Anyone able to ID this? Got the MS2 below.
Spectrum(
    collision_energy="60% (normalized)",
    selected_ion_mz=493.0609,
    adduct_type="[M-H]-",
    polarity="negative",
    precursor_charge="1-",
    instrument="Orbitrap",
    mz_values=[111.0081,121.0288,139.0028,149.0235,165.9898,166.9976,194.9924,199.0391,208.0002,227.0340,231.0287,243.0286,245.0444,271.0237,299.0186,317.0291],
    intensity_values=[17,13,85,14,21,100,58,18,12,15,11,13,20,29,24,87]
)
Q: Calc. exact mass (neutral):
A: 494.0697
Q: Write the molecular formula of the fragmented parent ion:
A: C21H17O14-
Q: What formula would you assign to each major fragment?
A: 317.0291 C15H9O8-; 299.0186 C15H7O7-; 271.0237 C14H7O6-; 208.0002 C9H4O6-; 149.0235 C8H5O3-; 139.0028 C6H3O4-; 111.0081 C5H3O3-
Q: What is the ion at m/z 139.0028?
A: C6H3O4-
Q: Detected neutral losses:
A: C6H8O6 (an anhydro-hexuronic acid) to 317.0291
Q: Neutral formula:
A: C21H18O14
Q: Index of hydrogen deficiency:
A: 13
Q: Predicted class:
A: Phenylpropanoids and polyketides / Flavonoids
Q: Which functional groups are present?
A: carboxylic acid, phenol, alcohol, glycoside, benzene ring
Q: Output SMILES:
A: O=C(O)C1OC(Oc2c(O)cc(O)c3c(=O)c(O)c(-c4ccc(O)c(O)c4)oc23)C(O)C(O)C1O
Q: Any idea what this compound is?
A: Hibifolin
